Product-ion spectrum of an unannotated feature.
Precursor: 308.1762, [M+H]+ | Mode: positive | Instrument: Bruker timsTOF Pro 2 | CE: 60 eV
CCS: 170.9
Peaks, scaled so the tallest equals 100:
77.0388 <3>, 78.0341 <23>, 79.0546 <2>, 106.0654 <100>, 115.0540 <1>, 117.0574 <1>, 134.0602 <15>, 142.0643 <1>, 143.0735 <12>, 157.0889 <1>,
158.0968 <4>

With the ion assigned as [M+H]+, the free molecule has mass 308.1762 - 1.0073 = 307.1689.
Formula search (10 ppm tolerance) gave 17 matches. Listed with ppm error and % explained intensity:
C19H21N3O +1.5 ppm, 98%
C16H22FN3O2 -2.2 ppm, 99%
C17H26NO2P -3.9 ppm, 98%
Result: C19H21N3O (+1.5 ppm, RDBE 11). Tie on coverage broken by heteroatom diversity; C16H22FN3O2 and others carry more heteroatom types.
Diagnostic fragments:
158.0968 C11H12N+, loss of C8H10N2O
143.0735 C10H9N+, loss of C9H13N2O
134.0602 C8H8NO+, loss of C11H14N2
106.0654 C7H8N+, loss of C12H14N2O
78.0341 C5H4N+, loss of C14H18N2O
Cleavage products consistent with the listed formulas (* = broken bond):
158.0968 *CCc1c[nH]c2c(C)cccc12
143.0735 *Cc1c[nH]c2c(C)cccc12
134.0602 *C(=O)CCc1ccccn1
106.0654 *CCc1ccccn1
Everything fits Cc1cccc2c(CCNC(=O)CCc3ccccn3)c[nH]c12, a C19H21N3O molecule.
